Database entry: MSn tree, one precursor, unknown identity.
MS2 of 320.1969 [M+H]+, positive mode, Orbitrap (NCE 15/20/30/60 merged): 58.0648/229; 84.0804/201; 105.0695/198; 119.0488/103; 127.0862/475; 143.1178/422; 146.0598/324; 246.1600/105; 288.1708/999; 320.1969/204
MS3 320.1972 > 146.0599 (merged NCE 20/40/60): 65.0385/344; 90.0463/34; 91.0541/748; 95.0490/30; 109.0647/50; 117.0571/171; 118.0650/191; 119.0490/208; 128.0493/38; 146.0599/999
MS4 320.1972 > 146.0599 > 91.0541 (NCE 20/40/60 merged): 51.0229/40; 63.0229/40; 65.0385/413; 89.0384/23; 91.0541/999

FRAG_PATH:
C17H26N3O3+ -(C8H18N2O2)-> C9H8NO+ -(C2HNO)-> C7H7+
{"formula": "C17H25N3O3", "smiles": "C1CCN(C(=O)NCc2ccccc2COC)CCN1C(C)=O"}
